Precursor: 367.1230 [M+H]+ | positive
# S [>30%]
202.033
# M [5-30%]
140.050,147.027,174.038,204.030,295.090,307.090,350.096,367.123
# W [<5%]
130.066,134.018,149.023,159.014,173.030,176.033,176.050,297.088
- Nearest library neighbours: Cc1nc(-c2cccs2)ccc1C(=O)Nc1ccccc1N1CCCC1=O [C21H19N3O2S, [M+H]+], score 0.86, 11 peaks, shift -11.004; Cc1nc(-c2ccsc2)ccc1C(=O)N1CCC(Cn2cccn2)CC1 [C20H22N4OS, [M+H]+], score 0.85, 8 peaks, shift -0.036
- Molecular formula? C19H18N4O2S
- Determine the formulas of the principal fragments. 350.096 C19H16N3O2S+, 307.090 C18H15N2OS+, 295.090 C17H15N2OS+, 202.033 C11H8NOS+, 174.038 C10H8NS+, 173.030 C10H7NS+
- In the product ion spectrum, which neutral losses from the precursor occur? H3N (ammonia) to 350.096
- Best-matching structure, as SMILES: Cc1nc(-c2cccs2)ccc1C(=O)Nc1ccc(CNC(N)=O)cc1
- Instrument: Bruker timsTOF Pro 2
- Collision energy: 20/40/60 eV combined
- CCS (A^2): 178.7
